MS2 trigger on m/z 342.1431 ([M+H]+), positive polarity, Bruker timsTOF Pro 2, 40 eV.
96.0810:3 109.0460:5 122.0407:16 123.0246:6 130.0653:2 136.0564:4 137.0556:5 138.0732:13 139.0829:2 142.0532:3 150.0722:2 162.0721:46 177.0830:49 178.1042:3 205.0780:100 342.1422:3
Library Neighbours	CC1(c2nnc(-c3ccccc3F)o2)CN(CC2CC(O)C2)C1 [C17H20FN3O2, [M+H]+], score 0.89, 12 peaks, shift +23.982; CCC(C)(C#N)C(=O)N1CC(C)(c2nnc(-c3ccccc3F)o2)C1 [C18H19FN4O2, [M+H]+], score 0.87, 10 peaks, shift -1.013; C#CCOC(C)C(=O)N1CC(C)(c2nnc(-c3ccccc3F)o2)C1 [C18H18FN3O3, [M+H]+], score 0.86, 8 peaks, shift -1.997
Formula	C16H18F3N3O2
Fragments	162.0721 C7H10F2NO+, 138.0732 C5H10F2NO+, 136.0564 C5H8F2NO+, 122.0407 C4H6F2NO+, 109.0460 C4H7F2O+
Smiles	CC1(c2nnc(-c3ccccc3F)o2)CN(CCOCC(F)F)C1
